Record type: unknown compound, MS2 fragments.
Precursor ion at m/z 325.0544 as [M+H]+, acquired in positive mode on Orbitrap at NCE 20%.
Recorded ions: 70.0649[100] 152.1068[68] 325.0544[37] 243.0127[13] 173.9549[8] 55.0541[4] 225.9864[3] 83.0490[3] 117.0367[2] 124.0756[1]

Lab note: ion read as [M+H]+, so M = 325.0544 - 1.0073 = 324.0471 Da.
The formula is C14H17BrN2O2 (-0.7 ppm, RDBE 7).
Fragment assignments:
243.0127 C9H12BrN2O+, loss of C5H6O
225.9864 C9H9BrNO+, loss of C5H9NO
173.9549 C5H5BrNO+, loss of C9H13NO
152.1068 C9H14NO+, loss of C5H4BrNO
70.0649 C4H8N+, loss of C10H10BrNO2; pyrrolinium (proline/pyrrolidine immonium)
55.0541 C4H7+, loss of C10H11BrN2O2
Compound: O=C(C1CCC1)N1CCC(Oc2ccc(Br)cn2)C1; Formula: C14H17BrN2O2
